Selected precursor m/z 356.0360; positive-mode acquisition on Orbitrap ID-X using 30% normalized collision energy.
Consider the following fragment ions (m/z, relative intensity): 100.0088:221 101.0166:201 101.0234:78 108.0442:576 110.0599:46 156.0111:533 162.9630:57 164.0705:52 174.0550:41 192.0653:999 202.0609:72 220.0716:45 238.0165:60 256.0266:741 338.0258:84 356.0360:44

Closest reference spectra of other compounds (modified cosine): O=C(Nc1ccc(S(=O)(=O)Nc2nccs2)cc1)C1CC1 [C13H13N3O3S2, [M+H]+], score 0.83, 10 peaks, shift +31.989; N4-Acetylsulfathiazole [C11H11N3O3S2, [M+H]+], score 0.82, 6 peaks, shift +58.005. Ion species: [M+H]+. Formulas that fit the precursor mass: C15H12Cl2FN3O2 (-0.9 ppm), C16H16Cl2NO2P (-2.4 ppm), C13H13N3O5S2 (-2.6 ppm), C10H15Cl2N5O3S (+4.1 ppm); 64 CHNOPSFCl formulas within 5 ppm. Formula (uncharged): C13H13N3O5S2. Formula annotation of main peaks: 256.0266 C10H10NO5S+; 192.0653 C10H10NO3+; 156.0111 C6H6NO2S+; 101.0166 C3H5N2S+; 100.0088 C3H4N2S+. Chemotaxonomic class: Benzene and substituted derivatives / Benzenesulfonamides. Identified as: succinylsulfathiazole. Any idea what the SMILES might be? O=C(O)CCC(=O)Nc1ccc(S(=O)(=O)Nc2nccs2)cc1.
